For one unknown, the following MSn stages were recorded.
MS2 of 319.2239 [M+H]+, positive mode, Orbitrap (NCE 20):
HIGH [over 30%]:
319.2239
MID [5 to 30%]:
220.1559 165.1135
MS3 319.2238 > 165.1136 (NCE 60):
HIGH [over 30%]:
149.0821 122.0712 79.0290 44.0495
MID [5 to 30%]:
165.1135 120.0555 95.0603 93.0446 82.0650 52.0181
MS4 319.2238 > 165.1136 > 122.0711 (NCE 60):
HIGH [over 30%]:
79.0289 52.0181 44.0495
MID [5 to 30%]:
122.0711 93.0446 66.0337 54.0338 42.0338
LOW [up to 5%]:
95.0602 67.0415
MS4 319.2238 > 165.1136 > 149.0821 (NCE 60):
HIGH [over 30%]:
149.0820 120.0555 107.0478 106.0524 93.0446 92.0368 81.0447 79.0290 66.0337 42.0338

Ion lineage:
C16H27N6O+ -(C8H14N2O)-> C8H13N4+ -(C2H5N)-> C6H8N3+
C16H27N6O+ -(C8H14N2O)-> C8H13N4+ -(CH4)-> C7H9N4+
FORMULA: C16H26N6O
SMILES: CN(C)c1ccc(N2CCN(CC(=O)N3CCCC3)CC2)nn1
